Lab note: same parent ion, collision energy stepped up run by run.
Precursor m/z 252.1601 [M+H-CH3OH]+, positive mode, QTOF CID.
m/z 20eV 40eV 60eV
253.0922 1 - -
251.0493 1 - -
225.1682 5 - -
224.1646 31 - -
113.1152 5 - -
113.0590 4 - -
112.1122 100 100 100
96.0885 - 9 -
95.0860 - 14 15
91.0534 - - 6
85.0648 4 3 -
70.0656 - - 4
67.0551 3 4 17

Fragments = 224.1646 C13H22NO2+, 112.1122 C7H14N+, 95.0860 C7H11+, 67.0551 C5H7+
Formula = C15H25NO4
Smiles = COC(=O)C1(NC(=O)C2CCOCC2)CCCCCC1
